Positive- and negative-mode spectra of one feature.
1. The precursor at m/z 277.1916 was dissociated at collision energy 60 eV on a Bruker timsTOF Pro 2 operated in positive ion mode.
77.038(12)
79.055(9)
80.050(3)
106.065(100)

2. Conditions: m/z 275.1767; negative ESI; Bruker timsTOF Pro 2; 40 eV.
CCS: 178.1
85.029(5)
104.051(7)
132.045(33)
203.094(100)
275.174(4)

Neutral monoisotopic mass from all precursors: 276.1843 from 277.1916 as [M+H]+, 276.1840 from 275.1767 as [M-H]-.
{"formula": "C16H24N2O2", "fragments": "from the [M+H]+ precursor, 106.065 C7H8N+, 79.055 C6H7+, 77.038 C6H5+", "smiles": "CCN(CC)Cc1ccc(NC(=O)C2CCOC2)cc1", "name": "N-{4-[(diethylamino)methyl]phenyl}oxolane-3-carboxamide"}
